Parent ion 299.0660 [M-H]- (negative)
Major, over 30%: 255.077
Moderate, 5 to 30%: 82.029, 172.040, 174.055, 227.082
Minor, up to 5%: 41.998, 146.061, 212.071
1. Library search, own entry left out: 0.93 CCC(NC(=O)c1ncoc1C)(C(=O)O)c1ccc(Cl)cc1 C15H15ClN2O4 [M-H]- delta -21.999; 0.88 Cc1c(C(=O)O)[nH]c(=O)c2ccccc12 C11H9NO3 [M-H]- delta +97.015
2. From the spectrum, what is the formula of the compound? C15H12N2O5
3. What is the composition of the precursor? C15H11N2O5-
4. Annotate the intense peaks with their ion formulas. 255.077 C14H11N2O3-, 227.082 C13H11N2O2-, 174.055 C10H8NO2-, 172.040 C10H6NO2-, 146.061 C9H8NO-, 82.029 C4H4NO-
5. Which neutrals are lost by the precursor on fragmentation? CO2 (carbon dioxide) to 255.077
6. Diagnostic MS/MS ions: 41.998 = cyanate
7. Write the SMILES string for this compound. Cc1ocnc1C(=O)NCc1c(C(=O)O)oc2ccccc12
8. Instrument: Orbitrap ID-X
9. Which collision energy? 20% (normalized)
